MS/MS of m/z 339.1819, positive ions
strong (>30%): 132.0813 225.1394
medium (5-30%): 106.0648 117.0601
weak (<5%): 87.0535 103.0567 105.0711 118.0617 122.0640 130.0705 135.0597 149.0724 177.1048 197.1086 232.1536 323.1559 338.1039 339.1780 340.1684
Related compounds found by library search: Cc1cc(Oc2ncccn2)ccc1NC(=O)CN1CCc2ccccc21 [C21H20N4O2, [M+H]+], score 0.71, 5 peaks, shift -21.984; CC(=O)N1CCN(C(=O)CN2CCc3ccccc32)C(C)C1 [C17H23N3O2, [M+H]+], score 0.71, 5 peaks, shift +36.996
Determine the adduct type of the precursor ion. [M+H]+
What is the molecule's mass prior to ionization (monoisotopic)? 338.1743
Based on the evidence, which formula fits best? C19H22N4O2
Detected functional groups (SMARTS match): amide; aniline nitrogen; urea; benzene ring
What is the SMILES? CC(NC(N)=O)C(=O)Nc1ccc(CN2CCc3ccccc32)cc1
Instrument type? Bruker timsTOF Pro 2
Energy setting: 20/40/60 eV combined
Collision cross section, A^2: 176.5
